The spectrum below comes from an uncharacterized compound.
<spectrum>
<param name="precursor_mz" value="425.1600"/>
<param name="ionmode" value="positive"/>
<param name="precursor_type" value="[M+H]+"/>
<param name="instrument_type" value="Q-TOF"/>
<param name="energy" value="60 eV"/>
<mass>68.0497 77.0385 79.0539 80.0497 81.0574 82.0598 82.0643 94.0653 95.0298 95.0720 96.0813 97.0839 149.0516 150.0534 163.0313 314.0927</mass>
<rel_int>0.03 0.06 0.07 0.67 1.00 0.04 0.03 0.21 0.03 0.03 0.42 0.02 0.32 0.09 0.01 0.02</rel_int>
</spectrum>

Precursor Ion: C20H21F4N4O2+
Fragments: 96.0813 C6H10N+; 94.0653 C6H8N+; 80.0497 C5H6N+
Diagnostic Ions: 77.0385 = phenyl
Formula: C20H20F4N4O2
Smiles: C#CCCN(C)CC(=O)N1CCC(c2nc(-c3cccc(F)c3)no2)(C(F)(F)F)C1
